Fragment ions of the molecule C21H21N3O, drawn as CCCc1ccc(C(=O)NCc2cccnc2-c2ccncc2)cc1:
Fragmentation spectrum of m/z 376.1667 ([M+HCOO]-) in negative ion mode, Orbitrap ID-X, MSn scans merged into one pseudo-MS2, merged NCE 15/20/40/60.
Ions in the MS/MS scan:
330.1608 100 C21H20N3O-
155.0613 80 C10H7N2-
44.9976 25
210.0670 12 C12H8N3O-
154.0537 11 C10H6N2-
102.0349 4 C7H4N-
75.0085 3
41.9983 2 CNO-
